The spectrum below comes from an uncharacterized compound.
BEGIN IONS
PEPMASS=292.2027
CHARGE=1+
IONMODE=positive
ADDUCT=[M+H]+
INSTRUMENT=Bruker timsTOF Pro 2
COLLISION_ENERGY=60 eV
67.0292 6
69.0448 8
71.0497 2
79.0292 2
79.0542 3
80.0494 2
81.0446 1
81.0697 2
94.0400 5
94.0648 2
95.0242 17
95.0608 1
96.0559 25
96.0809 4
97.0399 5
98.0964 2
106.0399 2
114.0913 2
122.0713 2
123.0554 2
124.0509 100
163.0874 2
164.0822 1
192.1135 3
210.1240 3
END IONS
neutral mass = 291.1947
precursor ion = C16H26N3O2+
formula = C16H25N3O2
rdbe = 6
smiles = CC1(O)CCN(c2cncc(OCC3CCCC3)n2)CC1
